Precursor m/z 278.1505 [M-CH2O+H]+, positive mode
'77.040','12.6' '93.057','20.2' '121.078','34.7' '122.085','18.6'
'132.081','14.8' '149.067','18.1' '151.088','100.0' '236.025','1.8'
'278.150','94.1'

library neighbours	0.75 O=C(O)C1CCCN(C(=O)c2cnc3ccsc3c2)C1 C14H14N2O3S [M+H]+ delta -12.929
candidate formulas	C15H21N3O4 (+1.9 ppm), C13H26FN3S2 (-4.7 ppm), C13H18FN7O (-6.2 ppm), C16H22FN3S (+6.3 ppm), C13H20F3N3O2 (+9.9 ppm); 22 CHNOPSFCl formulas within 10 ppm
formula	C15H21N3O4
fragments	151.088 C8H11N2O+, 121.078 C7H9N2+, 93.057 C6H7N+
smiles	CCc1nnc(C)cc1C(=O)N1CCCC1(COC)C(=O)O
instrument	Bruker timsTOF Pro 2
collision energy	20/40/60 eV combined
ccs	162.7
